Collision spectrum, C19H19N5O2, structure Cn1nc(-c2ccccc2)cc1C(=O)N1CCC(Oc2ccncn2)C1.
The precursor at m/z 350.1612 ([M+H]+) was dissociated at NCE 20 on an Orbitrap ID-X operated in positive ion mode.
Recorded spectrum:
350.1609 30
254.1288 72
185.0709 100
97.0396 12
96.0443 5
